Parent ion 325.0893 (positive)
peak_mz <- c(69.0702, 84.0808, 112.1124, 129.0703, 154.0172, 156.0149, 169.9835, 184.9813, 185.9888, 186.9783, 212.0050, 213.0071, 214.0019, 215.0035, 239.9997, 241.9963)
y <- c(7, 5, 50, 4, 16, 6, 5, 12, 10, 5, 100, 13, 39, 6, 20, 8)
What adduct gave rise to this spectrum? [M+H]+
Formula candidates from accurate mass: C14H17ClN4OS (+2.7 ppm), C10H16N2O10 (+4.7 ppm), C16H15ClF2N2O (-6.4 ppm), C12H21O6PS (+7.3 ppm), C13H16ClF3N2O2 (-9.9 ppm); 78 CHNOPSFCl formulas within 10 ppm
What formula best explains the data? C14H17ClN4OS
What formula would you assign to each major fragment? 239.9997 C9H7ClN3OS+; 212.0050 C8H7ClN3S+; 112.1124 C7H14N+
Molecular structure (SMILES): CC(Sc1nc2ncc(Cl)cc2[nH]1)C(=O)NC1CCCC1
MS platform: Bruker timsTOF Pro 2
Energy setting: 40 eV
Collision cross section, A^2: 180.4
